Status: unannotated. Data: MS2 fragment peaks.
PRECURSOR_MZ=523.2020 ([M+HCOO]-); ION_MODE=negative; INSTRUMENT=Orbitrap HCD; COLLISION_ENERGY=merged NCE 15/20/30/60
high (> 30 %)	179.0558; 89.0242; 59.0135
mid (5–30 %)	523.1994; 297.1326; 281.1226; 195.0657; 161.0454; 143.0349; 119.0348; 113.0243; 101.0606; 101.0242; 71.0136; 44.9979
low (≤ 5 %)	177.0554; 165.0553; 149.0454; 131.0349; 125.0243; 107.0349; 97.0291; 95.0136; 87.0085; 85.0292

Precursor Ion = C22H35O14-
Formula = C21H34O12
Rdbe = 5
Smiles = CC(C)CC(=O)OC1OC=C(COC2OC(CO)C(O)C(O)C2O)C2CC(O)C(O)(CO)C12
Name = Kanokoside B
Main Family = Adoxaceae
